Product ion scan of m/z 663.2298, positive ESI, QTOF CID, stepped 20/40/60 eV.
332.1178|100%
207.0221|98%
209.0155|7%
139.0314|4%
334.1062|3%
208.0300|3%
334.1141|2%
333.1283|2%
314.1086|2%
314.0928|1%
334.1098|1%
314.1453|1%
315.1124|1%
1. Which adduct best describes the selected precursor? [2M+H]+
2. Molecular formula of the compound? C15H17N5O2S
3. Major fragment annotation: 332.1178 C15H18N5O2S+, 207.0221 C9H7N2O2S+, 139.0314 C6H7N2S+
4. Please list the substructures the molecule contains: amide; pyrazole; thiazole; pyrimidine
5. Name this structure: 2,3-dimethyl-5-oxo-N-(5-propyl-1H-pyrazol-3-yl)-5H-[1,3]thiazolo[3,2-a]pyrimidine-6-carboxamide
6. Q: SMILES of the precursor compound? CCCc1cc(NC(=O)c2cnc3sc(C)c(C)n3c2=O)n[nH]1
